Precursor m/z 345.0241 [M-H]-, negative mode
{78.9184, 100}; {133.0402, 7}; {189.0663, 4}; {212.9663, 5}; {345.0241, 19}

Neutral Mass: 346.0317
Formula: C16H15BrN2O2
Fragments: 212.9663 C7H6BrN2O-; 189.0663 C10H9N2O2-; 133.0402 C7H5N2O-; 78.9184 Br-
Smiles: O=C(CCc1ccccc1)NNC(=O)c1ccccc1Br
Instrument: Orbitrap ID-X
Collision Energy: NCE 20%
